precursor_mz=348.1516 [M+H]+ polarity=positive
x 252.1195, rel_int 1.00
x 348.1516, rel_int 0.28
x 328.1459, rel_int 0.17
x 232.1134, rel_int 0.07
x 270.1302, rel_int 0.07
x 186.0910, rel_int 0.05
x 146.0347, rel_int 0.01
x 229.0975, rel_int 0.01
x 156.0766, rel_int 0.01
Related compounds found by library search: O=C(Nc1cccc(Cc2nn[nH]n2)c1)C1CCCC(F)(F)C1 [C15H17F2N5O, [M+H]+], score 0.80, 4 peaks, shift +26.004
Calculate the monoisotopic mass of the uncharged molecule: 347.1445
Formula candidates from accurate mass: C18H19F2N3O2 (-0.6 ppm), C9H21F3N7O2P (-0.9 ppm), C10H23F2N5O4S (+1.3 ppm), C11H19F2N9S (-2.6 ppm), C21H21N3S (-3.7 ppm); 32 CHNOPSFCl formulas within 5 ppm
Which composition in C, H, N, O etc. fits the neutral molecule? C18H19F2N3O2
MS2 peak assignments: 328.1459 C18H19FN3O2+; 252.1195 C14H16F2NO+; 232.1134 C14H15FNO+; 186.0910 C12H12NO+
Identify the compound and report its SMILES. O=C(Nc1cccc(Cn2cccnc2=O)c1)C1CCCC(F)(F)C1
Instrument: Orbitrap ID-X
Collision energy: 20% (normalized)
